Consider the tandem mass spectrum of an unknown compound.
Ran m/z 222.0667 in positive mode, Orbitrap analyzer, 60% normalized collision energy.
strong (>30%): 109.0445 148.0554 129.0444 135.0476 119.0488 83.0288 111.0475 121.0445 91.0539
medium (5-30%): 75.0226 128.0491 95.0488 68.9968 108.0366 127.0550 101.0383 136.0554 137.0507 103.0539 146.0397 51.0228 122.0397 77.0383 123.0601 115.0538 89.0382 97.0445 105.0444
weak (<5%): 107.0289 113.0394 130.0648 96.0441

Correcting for [M+H]+, the parent compound comes out at 222.0667 - 1.0073 = 221.0594 Da.
4 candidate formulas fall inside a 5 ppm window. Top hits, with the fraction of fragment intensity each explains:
C7H12ClF4N -0.1 ppm, 0%
C5H9ClFN7 +1.0 ppm, 34%
C13H7N3O +2.3 ppm, 38%
C10H8FN3O2 -2.9 ppm, 100%
Alternative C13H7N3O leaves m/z 109.0445 unexplained; C10H8FN3O2 annotates it as C7H6F+.
Note: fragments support C10H8FN3O2 best. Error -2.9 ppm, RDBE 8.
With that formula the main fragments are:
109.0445 C7H6F+, loss of C3H3N3O2; fluorobenzyl
108.0366 C7H5F+, loss of C3H4N3O2
107.0289 C7H4F+, loss of C3H5N3O2
97.0445 C6H6F+, loss of C4H3N3O2
91.0539 C7H7+, loss of C3H2FN3O2
89.0382 C7H5+, loss of C3H4FN3O2
77.0383 C6H5+, loss of C4H4FN3O2; phenyl
75.0226 C6H3+, loss of C4H6FN3O2
Bond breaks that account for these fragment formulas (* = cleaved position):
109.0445 *c1cc(C)cc(F)c1
108.0366 *c1cc(C)cc(F)c1
107.0289 *c1cc(C)cc(F)c1
97.0445 *c1cc(*)cc(F)c1
On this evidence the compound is 1-(3-fluoro-5-methylphenyl)-1H-1,2,3-triazole-4-carboxylic acid (C10H8FN3O2), SMILES Cc1cc(F)cc(-n2cc(C(=O)O)nn2)c1.
